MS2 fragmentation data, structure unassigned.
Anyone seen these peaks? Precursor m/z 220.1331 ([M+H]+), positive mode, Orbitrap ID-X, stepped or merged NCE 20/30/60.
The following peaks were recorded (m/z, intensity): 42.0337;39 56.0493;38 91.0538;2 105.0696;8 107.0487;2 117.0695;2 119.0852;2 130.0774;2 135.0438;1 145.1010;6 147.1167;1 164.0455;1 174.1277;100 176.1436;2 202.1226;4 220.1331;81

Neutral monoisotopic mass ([M+H]+): 220.1331 - 1.0073 = 219.1258 Da
For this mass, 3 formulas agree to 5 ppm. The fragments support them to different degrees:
C13H17NO2 -0.5 ppm, 99%
C8H18ClN5 +3.4 ppm, 37%
C6H17N7S -3.6 ppm, 37%
The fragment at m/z 174.1277 argues against C8H18ClN5, since only C13H17NO2 gives a fit, namely C12H16N+.
The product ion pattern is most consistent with C13H17NO2 (mass error -0.5 ppm, RDBE 6).
The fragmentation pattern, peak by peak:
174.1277 C12H16N+, loss of formic acid (or H2O + CO) (CH2O2)
145.1010 C11H13+, loss of C2H5NO2
105.0696 C8H9+, loss of C5H9NO2
56.0493 C3H6N+, loss of C10H12O2
42.0337 C2H4N+, loss of C11H14O2
So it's Cc1cccc(C2(C(=O)O)CCNCC2)c1, which fits C13H17NO2.
